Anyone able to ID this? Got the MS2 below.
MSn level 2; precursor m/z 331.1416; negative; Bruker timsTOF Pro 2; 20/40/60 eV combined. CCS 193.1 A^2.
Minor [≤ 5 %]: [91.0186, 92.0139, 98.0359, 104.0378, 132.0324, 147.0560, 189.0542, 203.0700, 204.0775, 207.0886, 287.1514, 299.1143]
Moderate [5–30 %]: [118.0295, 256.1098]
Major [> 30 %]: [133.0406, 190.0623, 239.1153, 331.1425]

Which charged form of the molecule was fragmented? [M-H]-
Formula: C16H20N4O4
Functional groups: phenol, methoxy, secondary amine, carbamate, benzene ring, piperidine
Which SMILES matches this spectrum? COC(=O)N1CCC(NCc2nc(-c3cccc(O)c3)no2)CC1
